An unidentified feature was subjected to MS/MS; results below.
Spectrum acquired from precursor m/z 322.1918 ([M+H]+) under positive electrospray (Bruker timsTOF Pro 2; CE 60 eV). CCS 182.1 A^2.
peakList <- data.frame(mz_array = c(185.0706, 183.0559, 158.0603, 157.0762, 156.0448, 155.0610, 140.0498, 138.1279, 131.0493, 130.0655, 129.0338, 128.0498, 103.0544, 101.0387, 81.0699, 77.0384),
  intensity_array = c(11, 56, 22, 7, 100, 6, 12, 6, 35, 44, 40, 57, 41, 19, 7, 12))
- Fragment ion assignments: 183.0559 C11H7N2O+; 130.0655 C9H8N+; 128.0498 C9H6N+
- So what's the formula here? C20H23N3O
- Putative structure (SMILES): O=C(c1ccccc1-c1cncnc1)N1CCC2(CCCCC2)C1
